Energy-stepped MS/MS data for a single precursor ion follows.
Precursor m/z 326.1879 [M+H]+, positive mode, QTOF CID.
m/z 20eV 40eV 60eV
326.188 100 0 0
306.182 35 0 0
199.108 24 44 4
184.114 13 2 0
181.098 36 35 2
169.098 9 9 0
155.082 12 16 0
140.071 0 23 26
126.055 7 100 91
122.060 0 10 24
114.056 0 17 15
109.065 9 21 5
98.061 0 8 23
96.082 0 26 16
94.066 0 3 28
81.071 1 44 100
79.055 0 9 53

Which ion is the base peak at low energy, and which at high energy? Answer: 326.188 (C16H25FN3O3+) and 81.071 (C6H9+), respectively.
1. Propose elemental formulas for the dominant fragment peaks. 306.182 C16H24N3O3+; 184.114 C10H15FNO+; 181.098 C9H13N2O2+; 155.082 C7H11N2O2+; 140.071 C7H10NO2+; 126.055 C6H8NO2+; 122.060 C7H8NO+; 114.056 C5H8NO2+
2. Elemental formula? C16H24FN3O3
3. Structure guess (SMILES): CNC(=O)C1CC(=O)N(C2CN(C(=O)C3(F)CCCCC3)C2)C1
